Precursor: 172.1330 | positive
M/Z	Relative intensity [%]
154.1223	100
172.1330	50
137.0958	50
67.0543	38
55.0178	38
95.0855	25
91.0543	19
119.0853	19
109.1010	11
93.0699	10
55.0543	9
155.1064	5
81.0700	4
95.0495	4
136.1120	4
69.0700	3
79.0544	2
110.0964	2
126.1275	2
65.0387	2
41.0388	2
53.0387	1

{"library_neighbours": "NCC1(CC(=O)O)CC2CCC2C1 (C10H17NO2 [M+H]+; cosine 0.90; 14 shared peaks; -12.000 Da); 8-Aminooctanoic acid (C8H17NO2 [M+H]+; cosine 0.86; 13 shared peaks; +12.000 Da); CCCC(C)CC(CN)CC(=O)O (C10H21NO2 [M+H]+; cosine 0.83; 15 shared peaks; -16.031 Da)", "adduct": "[M+H]+", "candidate_formulas": "C9H17NO2 (-1.2 ppm)", "formula": "C9H17NO2", "fragments": "154.1223 C9H16NO+, 137.0958 C9H13O+, 119.0853 C9H11+, 109.1010 C8H13+, 95.0855 C7H11+, 93.0699 C7H9+, 67.0543 C5H7+, 55.0178 C3H3O+", "class": "Amino acids, peptides, and analogues", "smiles": "NCC1(CC(=O)O)CCCCC1", "name": "gabapentin", "instrument": "Orbitrap ID-X", "collision_energy": "stepped or merged NCE 20/30/60"}
